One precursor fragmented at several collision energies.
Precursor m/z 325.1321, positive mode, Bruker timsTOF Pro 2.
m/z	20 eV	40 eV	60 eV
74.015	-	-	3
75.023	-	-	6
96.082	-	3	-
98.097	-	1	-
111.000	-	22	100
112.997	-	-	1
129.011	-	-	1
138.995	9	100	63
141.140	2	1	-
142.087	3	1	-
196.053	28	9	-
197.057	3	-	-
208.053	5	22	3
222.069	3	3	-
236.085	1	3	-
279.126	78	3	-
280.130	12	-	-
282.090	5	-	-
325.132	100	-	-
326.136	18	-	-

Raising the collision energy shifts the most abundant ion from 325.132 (C16H22ClN2O3+) to 111.000 (C6H4Cl+).
Ionization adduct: [M+H]+
Give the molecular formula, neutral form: C16H21ClN2O3
Structure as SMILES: CCC(C(=O)O)N1CCCN(C(=O)c2cccc(Cl)c2)CC1
